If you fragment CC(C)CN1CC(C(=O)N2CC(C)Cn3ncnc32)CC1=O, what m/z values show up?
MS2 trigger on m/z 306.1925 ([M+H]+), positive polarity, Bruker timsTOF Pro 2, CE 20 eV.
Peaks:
[[86.0966,5](C5H12N+) [139.0981,32](C6H11N4+) [168.1022,10](C9H14NO2+) [193.1088,34](C9H13N4O+) [221.1036,47](C10H13N4O2+) [306.1929,100](C15H24N5O2+)]
Ion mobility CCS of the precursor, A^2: 178.5
